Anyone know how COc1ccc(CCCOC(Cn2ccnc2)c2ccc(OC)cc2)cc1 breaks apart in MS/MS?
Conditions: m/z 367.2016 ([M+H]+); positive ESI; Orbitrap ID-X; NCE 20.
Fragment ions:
strong (>30%): 367.2015 [C22H27N2O3+] 149.0957 [C10H13O+] 135.0799 [C9H11O+] 121.0643 [C8H9O+] 69.0443 [C3H5N2+]
medium (5-30%): 165.0907 [C10H13O2+]
